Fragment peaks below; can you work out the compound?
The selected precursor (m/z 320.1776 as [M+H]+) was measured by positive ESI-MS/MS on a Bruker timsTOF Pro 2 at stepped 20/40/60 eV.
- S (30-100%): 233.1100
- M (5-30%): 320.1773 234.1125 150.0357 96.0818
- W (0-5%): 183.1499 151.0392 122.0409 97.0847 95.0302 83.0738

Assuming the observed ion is [M+H]+, M is 320.1776 - 1.0073 = 319.1703 Da.
23 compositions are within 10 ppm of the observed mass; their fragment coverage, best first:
C17H22FN3O2 +2.3 ppm, 94%
C20H21N3O +5.8 ppm, 89%
C10H22FN9S +0.1 ppm, 80%
C10H19F2N9O +7.1 ppm, 80%
Checked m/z 122.0409 again - fits C7H5FN+ under C17H22FN3O2, nothing fits under C20H21N3O.
The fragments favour C17H22FN3O2 (+2.3 ppm; RDBE 8).
Identify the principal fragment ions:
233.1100 C13H14FN2O+, loss of C4H9NO
183.1499 C10H19N2O+, loss of C7H4FNO
150.0357 C8H5FNO+, loss of C9H18N2O
122.0409 C7H5FN+, loss of C10H18N2O2
96.0818 C6H10N+, loss of C11H13FN2O2
Taken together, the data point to CCNC(=O)CC1CCCCN1Cc1nc2cc(F)ccc2o1 (C17H22FN3O2).
